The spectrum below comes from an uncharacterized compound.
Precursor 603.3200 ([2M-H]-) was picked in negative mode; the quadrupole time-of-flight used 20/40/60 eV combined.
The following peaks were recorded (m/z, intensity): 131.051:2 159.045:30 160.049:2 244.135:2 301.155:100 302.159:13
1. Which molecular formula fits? C17H22N2O3
2. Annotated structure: CNC(=O)C1CCN(C(=O)C2CCc3cccc(O)c32)CC1
